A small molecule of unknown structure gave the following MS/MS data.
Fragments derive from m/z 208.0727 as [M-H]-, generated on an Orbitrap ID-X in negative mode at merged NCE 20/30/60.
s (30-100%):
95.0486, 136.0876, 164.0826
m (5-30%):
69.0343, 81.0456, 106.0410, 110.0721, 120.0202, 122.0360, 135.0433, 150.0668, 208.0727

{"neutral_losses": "CO2 (carbon dioxide) to 164.0826; C4H8O2 (C4H8O2) to 120.0202", "formula": "C9H11N3O3", "smiles": "Cc1cc2n(n1)CCC(=O)N2CC(=O)O", "name": "2-{2-methyl-5-oxo-4H,5H,6H,7H-pyrazolo[1,5-a]pyrimidin-4-yl}acetic acid"}
